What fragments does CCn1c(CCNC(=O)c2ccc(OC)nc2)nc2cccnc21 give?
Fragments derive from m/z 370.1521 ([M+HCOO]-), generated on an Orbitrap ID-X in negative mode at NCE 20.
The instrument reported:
[151.0504]=100
[44.9976]=85
[324.1440]=10
